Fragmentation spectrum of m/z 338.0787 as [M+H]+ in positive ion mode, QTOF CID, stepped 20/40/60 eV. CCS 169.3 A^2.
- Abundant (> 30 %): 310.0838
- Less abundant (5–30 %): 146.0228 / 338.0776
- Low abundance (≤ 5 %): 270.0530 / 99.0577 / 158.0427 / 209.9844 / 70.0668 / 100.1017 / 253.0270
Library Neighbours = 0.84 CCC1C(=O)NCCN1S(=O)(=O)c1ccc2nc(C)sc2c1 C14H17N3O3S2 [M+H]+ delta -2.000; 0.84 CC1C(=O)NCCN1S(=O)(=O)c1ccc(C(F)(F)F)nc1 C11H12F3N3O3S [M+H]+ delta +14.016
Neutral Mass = 337.0708
Candidate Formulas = C12H14F3N3O3S (+1.9 ppm), C9H16ClN7O3S (-2.9 ppm), C15H13F2N3O2S (+5.2 ppm), C20H13F2NS (-6.7 ppm); 94 CHNOPSFCl formulas within 10 ppm
Formula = C12H14F3N3O3S
Smiles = CCC1C(=O)NCCN1S(=O)(=O)c1ccc(C(F)(F)F)nc1
